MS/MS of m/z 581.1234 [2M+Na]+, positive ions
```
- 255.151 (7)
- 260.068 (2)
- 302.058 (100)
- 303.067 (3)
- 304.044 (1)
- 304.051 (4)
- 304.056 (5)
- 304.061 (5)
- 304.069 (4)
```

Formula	C12H13N3O3S
Instrument	Bruker timsTOF Pro 2
Collision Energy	60 eV
Ccs	229.4
